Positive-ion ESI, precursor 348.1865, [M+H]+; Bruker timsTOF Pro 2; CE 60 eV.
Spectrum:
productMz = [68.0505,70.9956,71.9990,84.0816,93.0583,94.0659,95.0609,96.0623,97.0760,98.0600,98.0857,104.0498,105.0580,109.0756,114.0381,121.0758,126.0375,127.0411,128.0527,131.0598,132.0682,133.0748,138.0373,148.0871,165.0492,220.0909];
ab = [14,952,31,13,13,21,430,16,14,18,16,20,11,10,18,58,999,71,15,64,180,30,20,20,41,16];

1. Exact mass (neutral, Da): 347.1780
2. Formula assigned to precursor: C17H26N5OS+
3. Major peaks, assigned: 165.0492 C8H9N2S+, 126.0375 C6H8NS+, 121.0758 C7H9N2+, 95.0609 C5H7N2+
4. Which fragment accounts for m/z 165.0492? C8H9N2S+
5. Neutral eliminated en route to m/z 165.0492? C9H17N3O
6. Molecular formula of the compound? C17H25N5OS
7. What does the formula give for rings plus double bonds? 8
8. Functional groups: amide; tertiary amine; pyrazole; thiazole
9. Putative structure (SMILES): CCc1nc(CN2CCCN(C(=O)Cn3cc(C)cn3)CC2)cs1
